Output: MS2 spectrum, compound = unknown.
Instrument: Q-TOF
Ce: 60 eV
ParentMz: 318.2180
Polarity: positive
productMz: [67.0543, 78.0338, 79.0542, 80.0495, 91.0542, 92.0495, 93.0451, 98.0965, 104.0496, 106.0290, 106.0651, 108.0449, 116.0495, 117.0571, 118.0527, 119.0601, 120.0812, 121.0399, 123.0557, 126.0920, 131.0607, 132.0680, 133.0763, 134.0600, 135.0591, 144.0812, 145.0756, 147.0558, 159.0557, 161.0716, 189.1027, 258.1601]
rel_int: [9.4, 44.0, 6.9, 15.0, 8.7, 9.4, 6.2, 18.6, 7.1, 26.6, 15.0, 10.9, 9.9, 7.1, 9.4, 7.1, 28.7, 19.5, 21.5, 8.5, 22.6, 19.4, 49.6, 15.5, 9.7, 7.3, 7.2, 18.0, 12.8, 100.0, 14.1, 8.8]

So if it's [M+H]+, the molecule itself is 318.2180 - 1.0073 = 317.2107 Da.
A 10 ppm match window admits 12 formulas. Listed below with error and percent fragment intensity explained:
C18H27N3O2 +1.2 ppm, 98%
C13H28ClN7 +3.9 ppm, 52%
C16H32NO3P -4.0 ppm, 32%
C11H24FN9O +6.1 ppm, 43%
C14H23N9 +9.7 ppm, 60%
The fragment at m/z 126.0920 argues against C14H23N9, since only C18H27N3O2 gives a fit, namely C7H12NO+.
The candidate C18H27N3O2 wins on explained fragment intensity; error +1.2 ppm, RDBE 7.
Assigned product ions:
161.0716 C9H9N2O+, loss of C9H19NO
133.0763 C8H9N2+, loss of C10H19NO2
132.0680 C8H8N2+, loss of C10H20NO2
131.0607 C8H7N2+, loss of C10H21NO2
123.0557 C6H7N2O+, loss of C12H21NO
121.0399 C6H5N2O+, loss of C12H23NO
106.0290 C6H4NO+, loss of C12H24N2O
98.0965 C6H12N+, loss of C12H16N2O2
78.0338 C5H4N+, loss of C13H24N2O2
Fragmentation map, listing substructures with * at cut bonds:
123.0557 *Nc1ccc(C(*)=O)cn1
121.0399 *Nc1ccc(C(*)=O)cn1
106.0290 *C(=O)c1ccc(*)nc1
98.0965 *N1CCC(C)CC1
Which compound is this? N-[(1-methoxycyclobutyl)methyl]-5-(4-methylpiperidine-1-carbonyl)pyridin-2-amine, C18H27N3O2, SMILES COC1(CNc2ccc(C(=O)N3CCC(C)CC3)cn2)CCC1.
